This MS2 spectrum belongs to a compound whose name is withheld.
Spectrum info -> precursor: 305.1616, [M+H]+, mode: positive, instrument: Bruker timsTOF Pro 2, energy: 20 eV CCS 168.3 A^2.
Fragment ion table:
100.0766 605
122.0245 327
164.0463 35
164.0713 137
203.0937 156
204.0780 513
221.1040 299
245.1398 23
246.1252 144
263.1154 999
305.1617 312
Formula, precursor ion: C15H21N4O3+. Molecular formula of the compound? C15H20N4O3. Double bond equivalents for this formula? 8. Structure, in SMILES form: CC(=O)NC(C)(C)c1noc(-c2cccnc2OC(C)C)n1.
